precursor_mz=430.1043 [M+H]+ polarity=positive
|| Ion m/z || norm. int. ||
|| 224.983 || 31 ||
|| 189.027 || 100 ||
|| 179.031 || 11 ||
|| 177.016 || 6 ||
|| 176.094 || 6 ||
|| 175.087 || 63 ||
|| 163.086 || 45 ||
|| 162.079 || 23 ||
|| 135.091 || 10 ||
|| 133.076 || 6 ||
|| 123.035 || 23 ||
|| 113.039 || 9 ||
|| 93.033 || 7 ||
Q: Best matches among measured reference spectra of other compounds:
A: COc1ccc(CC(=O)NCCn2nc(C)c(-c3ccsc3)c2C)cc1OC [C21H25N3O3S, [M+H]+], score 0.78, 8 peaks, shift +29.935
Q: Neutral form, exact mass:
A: 429.0970
Q: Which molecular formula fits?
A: C18H18F3N3O4S
Q: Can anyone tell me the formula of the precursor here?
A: C18H19F3N3O4S+
Q: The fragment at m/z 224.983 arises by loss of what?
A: C11H15N3O
Q: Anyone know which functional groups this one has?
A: sulfonamide; benzene ring; furan; pyrazole; trifluoromethyl
Q: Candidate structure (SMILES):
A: Cc1nn(CCNS(=O)(=O)c2ccc(OC(F)(F)F)cc2)c(C)c1-c1ccco1
Q: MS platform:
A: Orbitrap ID-X
Q: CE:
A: 60% (normalized)
